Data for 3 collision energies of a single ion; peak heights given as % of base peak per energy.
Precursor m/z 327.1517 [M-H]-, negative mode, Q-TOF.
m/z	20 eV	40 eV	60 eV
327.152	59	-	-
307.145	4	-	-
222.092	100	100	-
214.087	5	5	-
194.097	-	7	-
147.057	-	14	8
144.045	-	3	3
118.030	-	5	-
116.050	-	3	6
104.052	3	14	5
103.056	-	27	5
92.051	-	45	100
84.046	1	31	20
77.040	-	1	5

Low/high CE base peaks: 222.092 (C15H12NO-) / 92.051 (C6H6N-).
Chemical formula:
C19H21FN2O2
Propose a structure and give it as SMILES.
CC(C)(F)C(=O)NC(Cc1ccccc1)C(=O)Nc1ccccc1
